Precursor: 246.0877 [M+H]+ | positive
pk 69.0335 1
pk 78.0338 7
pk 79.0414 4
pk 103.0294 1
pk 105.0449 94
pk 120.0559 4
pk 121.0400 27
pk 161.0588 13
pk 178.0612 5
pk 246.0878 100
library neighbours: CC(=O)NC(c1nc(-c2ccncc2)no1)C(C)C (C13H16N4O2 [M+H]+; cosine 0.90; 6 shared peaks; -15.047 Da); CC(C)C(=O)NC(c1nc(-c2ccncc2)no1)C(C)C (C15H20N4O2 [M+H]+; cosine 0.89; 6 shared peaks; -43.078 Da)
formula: C12H11N3O3
precursor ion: C12H12N3O3+
fragments: 178.0612 C8H8N3O2+; 121.0400 C6H5N2O+; 120.0559 C6H6N3+; 79.0414 C5H5N+; 78.0338 C5H4N+
groups: ester; pyridine
smiles: O=C(OCc1nc(-c2cccnc2)no1)C1CC1
name: [3-(pyridin-3-yl)-1,2,4-oxadiazol-5-yl]methyl cyclopropanecarboxylate
instrument: Bruker timsTOF Pro 2
collision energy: stepped 20/40/60 eV
ccs: 161.3
